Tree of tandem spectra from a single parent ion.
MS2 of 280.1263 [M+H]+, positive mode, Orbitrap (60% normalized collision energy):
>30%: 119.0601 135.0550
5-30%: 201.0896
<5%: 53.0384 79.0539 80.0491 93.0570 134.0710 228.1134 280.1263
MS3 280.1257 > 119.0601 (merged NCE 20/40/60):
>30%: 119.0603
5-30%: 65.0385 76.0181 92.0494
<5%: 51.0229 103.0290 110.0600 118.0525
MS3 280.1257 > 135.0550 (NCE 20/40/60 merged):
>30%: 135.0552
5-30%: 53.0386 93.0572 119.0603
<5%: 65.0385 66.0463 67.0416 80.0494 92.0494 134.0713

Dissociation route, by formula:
C14H16F2N3O+ -(C7H9F2NO)-> C7H7N2+
C14H16F2N3O+ -(C7H9F2N)-> C7H7N2O+
formula: C14H15F2N3O
smiles: Cc1cncc(-c2noc(C3(C(F)F)CCCC3)n2)c1
